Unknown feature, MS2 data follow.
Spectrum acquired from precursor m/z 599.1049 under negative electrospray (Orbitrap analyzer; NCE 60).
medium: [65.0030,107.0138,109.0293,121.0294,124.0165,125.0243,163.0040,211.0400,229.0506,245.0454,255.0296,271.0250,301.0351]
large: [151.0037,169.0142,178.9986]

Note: [M-H]- assumed; M = 599.1049 + 1.0073 = 600.1122 Da.
5 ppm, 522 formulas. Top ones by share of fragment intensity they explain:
C21H24N6O13S 0.0 ppm, 100%
C29H28O10S2 -0.4 ppm, 100%
C28H24O15 +1.1 ppm, 100%
Equal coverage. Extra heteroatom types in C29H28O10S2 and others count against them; C28H24O15 stands (+1.1 ppm, RDBE 17).
Product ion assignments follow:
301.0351 C15H9O7-, loss of C13H14O8
255.0296 C14H7O5-, loss of C14H16O10
178.9986 C8H3O5-, loss of C20H20O10
169.0142 C7H5O5-, loss of C21H18O10; gallate
163.0040 C8H3O4-, loss of C20H20O11
151.0037 C7H3O4-, loss of C21H20O11; flavonoid A-ring RDA ion (1,3A-)
125.0243 C6H5O3-, loss of C22H18O12
121.0294 C7H5O2-, loss of C21H18O13
107.0138 C6H3O2-, loss of C22H20O13
Answer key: 3''-Galloylquercitrin (C28H24O15); SMILES CC1OC(Oc2c(-c3ccc(O)c(O)c3)oc3cc(O)cc(O)c3c2=O)C(O)C(OC(=O)c2cc(O)c(O)c(O)c2)C1O
Class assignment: Flavonoid glycosides
